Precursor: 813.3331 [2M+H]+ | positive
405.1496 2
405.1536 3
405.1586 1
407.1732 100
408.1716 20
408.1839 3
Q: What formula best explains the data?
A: C22H22N4O4
Q: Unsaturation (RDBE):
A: 14
Q: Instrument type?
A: Bruker timsTOF Pro 2
Q: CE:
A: 20 eV
Q: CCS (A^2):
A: 263.1
